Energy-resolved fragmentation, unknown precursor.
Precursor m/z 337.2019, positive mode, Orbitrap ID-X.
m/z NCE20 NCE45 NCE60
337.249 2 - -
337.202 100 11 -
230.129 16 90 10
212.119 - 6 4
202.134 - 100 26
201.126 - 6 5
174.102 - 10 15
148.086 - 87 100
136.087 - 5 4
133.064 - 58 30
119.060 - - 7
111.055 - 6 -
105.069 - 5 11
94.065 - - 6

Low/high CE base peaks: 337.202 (C20H25N4O+) / 148.086 (C8H10N3+).
ADDUCT	[M+H]+
FRAGMENTS	230.129 C13H16N3O+, 202.134 C12H16N3+, 174.102 C10H12N3+, 148.086 C8H10N3+, 133.064 C9H9O+
FORMULA	C20H24N4O
NAME	1-(6-cyclopropylpyridazin-3-yl)-N-(3-methylphenyl)piperidine-4-carboxamide
SMILES	Cc1cccc(NC(=O)C2CCN(c3ccc(C4CC4)nn3)CC2)c1
